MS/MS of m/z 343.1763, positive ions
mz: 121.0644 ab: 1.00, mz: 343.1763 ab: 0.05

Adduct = [M+H]+
Formula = C18H22N4O3
Precursor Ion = C18H23N4O3+
Fragments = 121.0644 C8H9O+
Rdbe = 10
Groups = amide, lactam, methoxy, benzene ring, pyrazole
Smiles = C(=O)(Nc1ccn(Cc2ccc(OC)cc2)n1)C1(C)CCC(=O)NC1
Instrument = Orbitrap ID-X
Collision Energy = 15% (normalized)
